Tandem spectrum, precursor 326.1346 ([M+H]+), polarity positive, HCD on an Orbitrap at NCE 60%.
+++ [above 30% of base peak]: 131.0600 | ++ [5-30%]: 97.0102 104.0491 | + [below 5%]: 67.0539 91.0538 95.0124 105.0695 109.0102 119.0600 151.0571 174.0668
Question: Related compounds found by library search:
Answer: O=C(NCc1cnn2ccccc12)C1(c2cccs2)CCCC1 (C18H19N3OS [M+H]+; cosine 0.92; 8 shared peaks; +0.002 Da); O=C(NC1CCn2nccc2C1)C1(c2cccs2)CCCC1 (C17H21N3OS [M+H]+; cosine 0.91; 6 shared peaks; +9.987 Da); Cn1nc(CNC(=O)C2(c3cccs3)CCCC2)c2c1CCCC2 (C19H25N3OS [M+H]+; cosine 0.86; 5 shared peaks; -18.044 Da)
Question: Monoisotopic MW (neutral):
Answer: 325.1283
Question: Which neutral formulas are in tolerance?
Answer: C12H21F2N3O3S (+0.5 ppm), C8H20FN9S2 (+1.9 ppm), C15H23N3OS2 (-2.9 ppm), C7H16F5N7O2 (-3.8 ppm); 20 CHNOPSFCl formulas within 5 ppm
Question: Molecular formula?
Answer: C15H23N3OS2
Question: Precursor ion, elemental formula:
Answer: C15H24N3OS2+
Question: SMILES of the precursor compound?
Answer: CCc1c(C(=O)NNC(=S)NC2CCCCC2)csc1C
